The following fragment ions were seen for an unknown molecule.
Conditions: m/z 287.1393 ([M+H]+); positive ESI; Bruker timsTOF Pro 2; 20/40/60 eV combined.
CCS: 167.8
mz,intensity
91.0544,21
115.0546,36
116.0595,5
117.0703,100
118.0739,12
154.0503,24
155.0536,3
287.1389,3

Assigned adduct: [M+H]+. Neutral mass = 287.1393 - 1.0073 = 286.1320 Da.
Got 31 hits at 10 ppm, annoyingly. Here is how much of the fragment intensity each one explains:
C16H18N2O3 +1.0 ppm, 98%
C10H19N6O2P +4.6 ppm, 98%
C9H15FN8O2 +6.4 ppm, 100%
Tied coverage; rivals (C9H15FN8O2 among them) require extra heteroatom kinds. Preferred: C16H18N2O3, +1.0 ppm, RDBE 9.
Explaining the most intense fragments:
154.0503 C7H8NO3+, loss of C9H11N
117.0703 C9H9+, loss of C7H10N2O3
115.0546 C9H7+, loss of C7H12N2O3
91.0544 C7H7+, loss of C9H12N2O3; benzyl/tropylium
Structural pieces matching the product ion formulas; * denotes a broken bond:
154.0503 *C(=O)CCN1C(=O)CCC1=O
117.0703 *CC=Cc1ccccc1
115.0546 *CC=Cc1ccccc1
We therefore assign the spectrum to O=C(CCN1C(=O)CCC1=O)NCC=Cc1ccccc1, a compound of formula C16H18N2O3.
